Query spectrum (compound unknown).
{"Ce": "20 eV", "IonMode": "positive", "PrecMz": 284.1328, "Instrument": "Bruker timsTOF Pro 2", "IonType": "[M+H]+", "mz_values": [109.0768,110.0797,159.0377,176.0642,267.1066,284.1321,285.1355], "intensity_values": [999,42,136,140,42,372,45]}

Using [M+H]+, the arithmetic 284.1328 - 1.0073 gives 283.1255 Da for M.
Taking C12H15F2N5O from the 19 candidates at 10 ppm (+3.7 ppm error, RDBE 7).
Working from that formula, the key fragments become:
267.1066 C12H13F2N4O+, loss of ammonia (H3N)
176.0642 C6H8F2N3O+, loss of C6H8N2
159.0377 C6H5F2N2O+, loss of C6H11N3
Fragment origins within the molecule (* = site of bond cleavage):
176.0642 *NC(=O)c1cc(C(F)F)n(C)n1
159.0377 *C(=O)c1cc(C(F)F)n(C)n1
Solution: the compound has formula C12H15F2N5O and SMILES c1c(C(=O)NC(CC)c2ncc[nH]2)nn(C)c1C(F)F.
